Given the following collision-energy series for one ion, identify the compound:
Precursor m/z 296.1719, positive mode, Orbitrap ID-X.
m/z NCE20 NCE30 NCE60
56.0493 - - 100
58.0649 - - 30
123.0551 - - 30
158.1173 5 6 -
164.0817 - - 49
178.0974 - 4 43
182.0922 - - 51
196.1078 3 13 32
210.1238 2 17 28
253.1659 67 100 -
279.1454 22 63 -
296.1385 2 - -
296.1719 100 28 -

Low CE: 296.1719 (C13H22N5O3+) most intense. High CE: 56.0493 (C3H6N+) most intense.
- Adduct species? [M+H]+
- List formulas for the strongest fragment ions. 279.1454 C13H19N4O3+; 253.1659 C12H21N4O2+; 210.1238 C10H16N3O2+; 196.1078 C9H14N3O2+; 182.0922 C8H12N3O2+; 178.0974 C9H12N3O+; 164.0817 C8H10N3O+; 123.0551 C6H7N2O+
- Which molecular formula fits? C13H21N5O3
- What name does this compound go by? 4-[6-methoxy-2-(methoxymethyl)pyrimidin-4-yl]-1,4-diazepane-1-carboxamide
- Proposed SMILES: NC(=O)N1CCCN(c2cc(OC)nc(COC)n2)CC1
